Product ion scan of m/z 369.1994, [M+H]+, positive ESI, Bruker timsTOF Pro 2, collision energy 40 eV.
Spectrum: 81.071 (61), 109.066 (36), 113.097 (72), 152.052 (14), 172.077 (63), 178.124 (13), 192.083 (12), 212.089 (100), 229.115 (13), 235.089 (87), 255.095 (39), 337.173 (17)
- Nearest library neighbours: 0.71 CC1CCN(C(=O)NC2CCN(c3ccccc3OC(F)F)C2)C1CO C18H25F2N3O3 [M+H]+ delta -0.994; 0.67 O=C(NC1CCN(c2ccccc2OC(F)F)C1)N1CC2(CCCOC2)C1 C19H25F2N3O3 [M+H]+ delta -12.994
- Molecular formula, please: C19H26F2N2O3
- For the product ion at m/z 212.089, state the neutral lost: C8H15NO2
- Report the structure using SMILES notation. COC1(C(=O)NC2CCN(c3ccccc3OC(F)F)C2)CCCCC1
- Title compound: N-{1-[2-(difluoromethoxy)phenyl]pyrrolidin-3-yl}-1-methoxycyclohexane-1-carboxamide
